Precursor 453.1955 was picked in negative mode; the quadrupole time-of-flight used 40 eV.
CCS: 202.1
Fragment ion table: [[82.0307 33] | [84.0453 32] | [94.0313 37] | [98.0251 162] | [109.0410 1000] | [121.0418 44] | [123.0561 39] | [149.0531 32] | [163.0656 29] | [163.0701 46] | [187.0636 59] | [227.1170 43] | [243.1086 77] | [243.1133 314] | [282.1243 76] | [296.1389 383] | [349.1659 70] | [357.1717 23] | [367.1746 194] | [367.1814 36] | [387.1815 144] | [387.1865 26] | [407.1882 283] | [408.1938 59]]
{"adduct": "[M+HCOO]-", "neutral_mass": "408.1973", "precursor_ion": "C21H27F2N4O5-", "fragments": "407.1882 C20H25F2N4O3-, 296.1389 C17H18N3O2-, 243.1133 C14H15N2O2-, 109.0410 C5H5N2O-, 98.0251 C4H4NO2-", "neutral_losses": "CH2O2 (formic acid from the adduct) to 407.1882", "formula": "C20H26F2N4O3", "rdbe": "9", "groups": "amide; methoxy; tertiary amine; benzene ring; morpholine; pyrazole", "smiles": "COc1cccc(-n2nc(C)c(C3COCCN3CC(=O)NCC(F)F)c2C)c1"}
